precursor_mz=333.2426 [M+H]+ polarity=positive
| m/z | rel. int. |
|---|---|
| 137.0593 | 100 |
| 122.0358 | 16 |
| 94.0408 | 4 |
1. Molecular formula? C21H32O3
2. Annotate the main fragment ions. 137.0593 C8H9O2+, 122.0358 C7H6O2+, 94.0408 C6H6O+
3. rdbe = 6
4. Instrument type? Orbitrap ID-X
5. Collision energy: 60% (normalized)
